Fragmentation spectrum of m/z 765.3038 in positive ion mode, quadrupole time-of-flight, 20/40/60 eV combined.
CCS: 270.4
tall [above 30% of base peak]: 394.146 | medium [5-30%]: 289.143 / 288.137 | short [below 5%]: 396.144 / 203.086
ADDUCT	[2M+Na]+
FORMULA	C21H25NO3S
FRAGMENTS	288.137 C18H19NNaO+
SMILES	CC(C)(C(=O)NCC(c1ccccc1)c1ccccc1)S(=O)(=O)C1CC1
NAME	2-(cyclopropanesulfonyl)-N-(2,2-diphenylethyl)-2-methylpropanamide
